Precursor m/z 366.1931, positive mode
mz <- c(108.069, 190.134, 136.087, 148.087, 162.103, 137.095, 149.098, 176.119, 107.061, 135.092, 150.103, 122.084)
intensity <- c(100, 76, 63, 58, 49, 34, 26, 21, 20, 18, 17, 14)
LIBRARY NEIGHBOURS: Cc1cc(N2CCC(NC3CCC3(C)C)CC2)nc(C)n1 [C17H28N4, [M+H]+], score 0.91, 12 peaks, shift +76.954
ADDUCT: [M+H]+
FORMULA: C20H23N5O2
FRAGMENTS: 190.134 C11H16N3+; 176.119 C10H14N3+; 162.103 C9H12N3+; 148.087 C8H10N3+; 136.087 C7H10N3+; 135.092 C8H11N2+; 108.069 C6H8N2+; 107.061 C6H7N2+
SMILES: COc1ccccc1-c1noc(C2CCN(c3cc(C)nc(C)n3)CC2)n1
INSTRUMENT: Bruker timsTOF Pro 2
COLLISION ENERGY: 60 eV
CCS: 177.8
